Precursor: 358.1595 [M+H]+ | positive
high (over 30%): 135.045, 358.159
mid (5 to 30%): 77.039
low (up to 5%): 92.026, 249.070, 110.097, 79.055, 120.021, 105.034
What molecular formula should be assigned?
C19H23N3O2S
Assigned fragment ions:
249.070 C12H13N2O2S+, 135.045 C8H7O2+, 77.039 C6H5+
Which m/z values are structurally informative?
135.045 = methylenedioxybenzyl or methoxybenzoyl, 77.039 = phenyl
Please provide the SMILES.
COc1ccccc1C(=O)N(Cc1nccs1)C1CC12CCNCC2
MS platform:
Bruker timsTOF Pro 2
Which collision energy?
stepped 20/40/60 eV
CCS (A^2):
181.1
